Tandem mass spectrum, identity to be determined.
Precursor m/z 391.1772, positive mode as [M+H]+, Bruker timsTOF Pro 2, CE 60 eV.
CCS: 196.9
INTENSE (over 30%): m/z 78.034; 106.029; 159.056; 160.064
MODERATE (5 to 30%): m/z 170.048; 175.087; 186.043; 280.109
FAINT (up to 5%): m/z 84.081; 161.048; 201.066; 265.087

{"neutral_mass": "390.1692", "precursor_ion": "C22H23N4O3+", "fragments": "280.109 C16H14N3O2+, 186.043 C10H6N2O2+, 175.087 C10H11N2O+, 170.048 C10H6N2O+, 160.064 C9H8N2O+, 159.056 C9H7N2O+, 106.029 C6H4NO+, 78.034 C5H4N+", "diagnostic_ions": "84.081 = tetrahydropyridinium (piperidine type)", "formula": "C22H22N4O3", "groups": "amide, methoxy, benzene ring, pyridine, piperidine", "smiles": "COc1ccc(NC(=O)C2CCCCN2C(=O)c2cccnc2)c2cccnc12"}
